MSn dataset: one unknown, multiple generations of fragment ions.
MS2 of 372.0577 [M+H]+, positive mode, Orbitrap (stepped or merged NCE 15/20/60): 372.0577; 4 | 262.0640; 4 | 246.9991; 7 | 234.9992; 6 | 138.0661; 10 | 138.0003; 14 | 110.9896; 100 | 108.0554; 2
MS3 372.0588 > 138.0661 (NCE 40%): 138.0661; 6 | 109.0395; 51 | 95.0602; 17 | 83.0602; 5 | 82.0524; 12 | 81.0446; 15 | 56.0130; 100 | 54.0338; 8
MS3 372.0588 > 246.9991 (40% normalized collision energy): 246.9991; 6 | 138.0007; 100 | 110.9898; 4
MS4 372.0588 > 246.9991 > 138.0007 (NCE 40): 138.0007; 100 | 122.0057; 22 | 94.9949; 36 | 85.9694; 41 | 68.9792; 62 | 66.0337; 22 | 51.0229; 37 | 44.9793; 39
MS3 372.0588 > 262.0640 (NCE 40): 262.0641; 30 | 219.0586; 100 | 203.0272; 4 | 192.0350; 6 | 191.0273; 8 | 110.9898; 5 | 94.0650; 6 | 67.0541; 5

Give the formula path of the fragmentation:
C16H14N5O2S2+ -(C10H6N2OS2)-> C6H8N3O+
C16H14N5O2S2+ -(C5H7N3O)-> C11H7N2OS2+ -(C5H3NS)-> C6H4NOS+
Q: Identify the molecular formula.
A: C16H13N5O2S2
Q: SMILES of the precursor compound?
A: Cn1nccc1C(=O)NCc1ccc(-c2nc(-c3cccs3)no2)s1
Q: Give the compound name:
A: 1-METHYL-N-({5-[3-(THIOPHEN-2-YL)-1,2,4-OXADIAZOL-5-YL]THIOPHEN-2-YL}METHYL)-1H-PYRAZOLE-5-CARBOXAMIDE
